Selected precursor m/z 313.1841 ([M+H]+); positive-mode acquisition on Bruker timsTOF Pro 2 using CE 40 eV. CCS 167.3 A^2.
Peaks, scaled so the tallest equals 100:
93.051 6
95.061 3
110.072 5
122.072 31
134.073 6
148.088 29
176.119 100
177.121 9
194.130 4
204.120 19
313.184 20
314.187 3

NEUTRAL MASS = 312.1762
PRECURSOR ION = C15H23F2N4O+
FRAGMENTS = 204.120 C10H16F2NO+, 93.051 C4H7F2+
FORMULA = C15H22F2N4O
RDBE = 6
GROUPS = amide; aniline nitrogen; piperidine
SMILES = Cc1ccc(N2CCCC(NC(=O)C(C)(C)C(F)F)C2)nn1
